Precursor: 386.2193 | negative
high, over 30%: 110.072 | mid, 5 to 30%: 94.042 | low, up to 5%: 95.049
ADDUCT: [M+HCOO]-
FORMULA: C19H27N5O
FRAGMENTS: 110.072 C5H8N3-, 95.049 C6H7O-, 94.042 C4H4N3-
SMILES: CC(C)c1nncn1CCNC(=O)C1CCCN1Cc1ccccc1
INSTRUMENT: Bruker timsTOF Pro 2
COLLISION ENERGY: 40 eV
CCS: 198.4
